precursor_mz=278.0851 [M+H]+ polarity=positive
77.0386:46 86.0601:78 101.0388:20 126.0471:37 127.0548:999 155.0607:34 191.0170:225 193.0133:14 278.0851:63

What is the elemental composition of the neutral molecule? C14H15NO3S. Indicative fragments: 77.0386 = phenyl. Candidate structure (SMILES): O=S(=O)(c1ccc2ccccc2c1)N1CCOCC1. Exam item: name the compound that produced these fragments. 4-(naphthalene-2-sulfonyl)morpholine. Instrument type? Bruker timsTOF Pro 2. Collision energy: 20/40/60 eV combined. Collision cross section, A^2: 158.5.
